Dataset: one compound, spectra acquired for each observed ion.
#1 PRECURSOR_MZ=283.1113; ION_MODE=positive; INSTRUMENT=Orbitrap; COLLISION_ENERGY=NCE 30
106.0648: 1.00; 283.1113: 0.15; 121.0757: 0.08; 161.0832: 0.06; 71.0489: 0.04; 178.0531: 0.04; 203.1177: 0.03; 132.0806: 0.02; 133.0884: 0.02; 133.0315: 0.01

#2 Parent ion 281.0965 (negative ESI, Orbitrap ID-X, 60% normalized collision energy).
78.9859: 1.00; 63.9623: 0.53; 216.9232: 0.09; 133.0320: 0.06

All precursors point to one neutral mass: 282.1040 from 283.1113 as [M+H]+; 282.1038 from 281.0965 as [M-H]-.
Which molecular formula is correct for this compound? C13H18N2O3S
Main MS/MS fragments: from the [M-H]- precursor, 78.9859 CH3O2S-; 63.9623 O2S-
Structure, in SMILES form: CC(NC(=O)C1(S(C)(=O)=O)CCC1)c1cccnc1
